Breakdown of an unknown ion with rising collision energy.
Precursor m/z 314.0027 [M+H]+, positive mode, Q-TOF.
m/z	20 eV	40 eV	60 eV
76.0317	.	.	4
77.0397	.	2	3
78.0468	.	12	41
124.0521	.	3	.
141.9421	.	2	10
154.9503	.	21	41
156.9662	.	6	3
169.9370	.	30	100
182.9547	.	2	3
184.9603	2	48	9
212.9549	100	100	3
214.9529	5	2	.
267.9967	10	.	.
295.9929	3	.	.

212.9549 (C8H6BrO2+) is most intense at low collision energy but is overtaken by 169.9370 (C6H3BrO+) at high collision energy.
1. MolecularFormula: C12H12BrNO4
2. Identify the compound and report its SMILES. COc1ccc(Br)c(C(=O)NC2(C(=O)O)CC2)c1
